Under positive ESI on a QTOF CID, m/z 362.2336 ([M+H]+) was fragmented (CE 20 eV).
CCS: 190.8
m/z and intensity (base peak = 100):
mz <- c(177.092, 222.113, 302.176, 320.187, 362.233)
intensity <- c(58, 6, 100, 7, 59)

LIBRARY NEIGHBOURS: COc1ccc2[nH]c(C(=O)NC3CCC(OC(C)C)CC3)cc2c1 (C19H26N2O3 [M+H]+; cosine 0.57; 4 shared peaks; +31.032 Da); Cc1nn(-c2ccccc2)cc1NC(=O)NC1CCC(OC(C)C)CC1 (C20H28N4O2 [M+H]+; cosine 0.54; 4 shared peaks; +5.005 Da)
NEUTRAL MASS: 361.2253
FORMULA: C21H31NO4
FRAGMENTS: 320.187 C18H26NO4+; 302.176 C18H24NO3+; 222.113 C12H16NO3+; 177.092 C11H13O2+
RDBE: 7
SMILES: CC(C)OC1CCC(NC(=O)C(C)(C)c2ccc3c(c2)OCCO3)CC1
